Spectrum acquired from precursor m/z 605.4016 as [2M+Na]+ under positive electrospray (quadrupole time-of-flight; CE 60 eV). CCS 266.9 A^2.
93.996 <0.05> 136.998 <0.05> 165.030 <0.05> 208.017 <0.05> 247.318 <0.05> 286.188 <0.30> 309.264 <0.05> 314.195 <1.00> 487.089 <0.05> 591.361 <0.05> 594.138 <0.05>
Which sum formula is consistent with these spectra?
C15H25N5O
Elucidated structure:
CC(C)(C)c1nc(Cn2cc(C(N)C(C)(C)C)nn2)co1
